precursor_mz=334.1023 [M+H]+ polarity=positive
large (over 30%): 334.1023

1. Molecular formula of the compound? C16H16FN3O2S
2. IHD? 10
3. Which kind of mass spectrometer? Orbitrap ID-X
4. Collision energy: NCE 20%
